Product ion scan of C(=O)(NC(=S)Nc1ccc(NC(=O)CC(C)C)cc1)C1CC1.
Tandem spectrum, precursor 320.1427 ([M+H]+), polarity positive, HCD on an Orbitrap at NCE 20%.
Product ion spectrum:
58.065(27) 69.033(54) 86.060(569) 177.102(27) 193.134(322) 218.129(32) 235.090(685) 252.117(1000) 320.143(165).
